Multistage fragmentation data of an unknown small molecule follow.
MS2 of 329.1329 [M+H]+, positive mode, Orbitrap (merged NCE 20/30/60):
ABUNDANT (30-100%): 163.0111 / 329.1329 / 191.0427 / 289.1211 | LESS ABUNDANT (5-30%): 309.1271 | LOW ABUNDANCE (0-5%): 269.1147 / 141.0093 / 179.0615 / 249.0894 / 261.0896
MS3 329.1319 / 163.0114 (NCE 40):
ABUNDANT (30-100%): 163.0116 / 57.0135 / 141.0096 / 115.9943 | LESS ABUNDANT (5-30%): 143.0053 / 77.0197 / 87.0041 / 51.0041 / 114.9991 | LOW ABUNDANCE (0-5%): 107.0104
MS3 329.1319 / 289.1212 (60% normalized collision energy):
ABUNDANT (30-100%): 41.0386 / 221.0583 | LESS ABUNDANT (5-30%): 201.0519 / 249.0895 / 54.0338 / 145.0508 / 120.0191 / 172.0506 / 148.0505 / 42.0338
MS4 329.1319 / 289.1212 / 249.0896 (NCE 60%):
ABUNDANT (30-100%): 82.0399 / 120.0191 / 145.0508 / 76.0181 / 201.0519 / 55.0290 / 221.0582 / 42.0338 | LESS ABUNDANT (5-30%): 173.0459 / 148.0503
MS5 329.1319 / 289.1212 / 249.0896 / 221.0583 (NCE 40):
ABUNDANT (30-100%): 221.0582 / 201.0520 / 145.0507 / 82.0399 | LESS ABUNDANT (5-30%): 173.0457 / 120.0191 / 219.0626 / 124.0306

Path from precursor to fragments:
C13H16F3N6O+, minus C8H14N4 gives C5H2F3N2O+
C13H16F3N6O+, minus F2H2 gives C13H14FN6O+, minus C3H4 gives C10H10FN6O+, minus C2H4 gives C8H6FN6O+
1. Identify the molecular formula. C13H15F3N6O
2. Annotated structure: CCn1cc(C(=O)Nc2nnc(C)n2C2CC2)c(C(F)(F)F)n1
